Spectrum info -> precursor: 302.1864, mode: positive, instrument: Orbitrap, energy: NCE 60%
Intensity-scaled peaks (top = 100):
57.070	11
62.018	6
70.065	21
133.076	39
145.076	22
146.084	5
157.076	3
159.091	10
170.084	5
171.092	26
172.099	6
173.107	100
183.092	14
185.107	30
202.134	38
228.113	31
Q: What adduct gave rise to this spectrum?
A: [M+H]+
Q: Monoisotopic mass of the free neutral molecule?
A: 301.1790
Q: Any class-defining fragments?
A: 70.065 = pyrrolinium (proline/pyrrolidine immonium); 57.070 = butyl cation
Q: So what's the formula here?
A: C17H23N3O2
Q: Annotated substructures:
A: carbamate, benzene ring, pyrrolidine, imidazole
Q: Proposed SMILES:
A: Cn1c(C2CCN(C(=O)OC(C)(C)C)C2)nc2ccccc21
